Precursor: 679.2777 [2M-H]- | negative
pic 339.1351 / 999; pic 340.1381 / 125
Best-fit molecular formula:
C19H20N2O4
Instrument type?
Bruker timsTOF Pro 2
Collision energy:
20 eV
Collision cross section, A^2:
246.0
